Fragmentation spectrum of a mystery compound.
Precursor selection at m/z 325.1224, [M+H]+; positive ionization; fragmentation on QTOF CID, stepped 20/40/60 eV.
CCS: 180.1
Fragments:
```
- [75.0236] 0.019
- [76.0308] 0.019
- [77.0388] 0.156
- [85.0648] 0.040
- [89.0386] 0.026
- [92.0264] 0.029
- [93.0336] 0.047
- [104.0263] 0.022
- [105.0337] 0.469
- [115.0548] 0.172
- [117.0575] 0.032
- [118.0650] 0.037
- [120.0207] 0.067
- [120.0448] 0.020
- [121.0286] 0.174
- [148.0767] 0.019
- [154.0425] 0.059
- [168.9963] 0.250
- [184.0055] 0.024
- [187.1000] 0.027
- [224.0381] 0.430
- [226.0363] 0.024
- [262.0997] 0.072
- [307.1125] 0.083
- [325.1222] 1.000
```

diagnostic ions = 105.0337 = benzoyl, 77.0388 = phenyl
formula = C15H20N2O4S
rdbe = 7
smiles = C=CCNS(=O)(=O)c1cccc(C(=O)NC2CCCOC2)c1
